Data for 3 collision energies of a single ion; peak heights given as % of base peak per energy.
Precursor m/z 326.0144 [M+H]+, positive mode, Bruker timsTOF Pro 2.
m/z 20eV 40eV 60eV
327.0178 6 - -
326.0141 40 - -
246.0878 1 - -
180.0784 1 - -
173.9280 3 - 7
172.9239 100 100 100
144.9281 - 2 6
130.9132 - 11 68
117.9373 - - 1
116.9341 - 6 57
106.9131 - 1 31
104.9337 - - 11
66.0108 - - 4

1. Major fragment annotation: 172.9239 C5H2BrO2+; 116.9341 C3H2Br+
2. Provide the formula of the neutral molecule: C12H12BrN3O3
3. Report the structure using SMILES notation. Cc1noc(C2CCN(C(=O)c3ccoc3Br)C2)n1
